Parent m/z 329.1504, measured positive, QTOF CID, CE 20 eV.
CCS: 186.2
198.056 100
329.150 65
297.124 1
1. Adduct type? [M+H]+
2. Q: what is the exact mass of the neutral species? 328.1423
3. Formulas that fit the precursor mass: C18H20N2O4 (+2.5 ppm), C16H22F2N2OS (+3.1 ppm), C19H21FN2S (+6.6 ppm), C11H25FN4O2S2 (+8.6 ppm); 51 CHNOPSFCl formulas within 10 ppm
4. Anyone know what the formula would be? C18H20N2O4
5. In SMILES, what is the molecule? COCC1CN(C(=O)c2ccc(Oc3cccnc3)cc2)CCO1
6. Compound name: 2-(methoxymethyl)-4-[4-(pyridin-3-yloxy)benzoyl]morpholine
